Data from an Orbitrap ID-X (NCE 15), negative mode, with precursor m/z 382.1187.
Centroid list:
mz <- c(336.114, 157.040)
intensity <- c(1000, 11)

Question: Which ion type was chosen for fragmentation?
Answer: [M+HCOO]-
Question: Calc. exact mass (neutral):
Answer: 337.1209
Question: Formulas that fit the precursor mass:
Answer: C13H21ClFN3O4 (+0.1 ppm), C11H23ClF3N3OS (+0.7 ppm), C14H19N5O3S (-1.1 ppm), C9H20ClN9OS (+1.5 ppm), C9H19F4N5O2S (+2.8 ppm); 28 CHNOPSFCl formulas within 5 ppm
Question: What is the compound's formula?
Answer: C14H19N5O3S
Question: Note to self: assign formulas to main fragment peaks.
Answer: 336.114 C14H18N5O3S-
Question: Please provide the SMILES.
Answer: CNS(=O)(=O)N1CCN(C(=O)Cc2c[nH]c3ncccc23)CC1
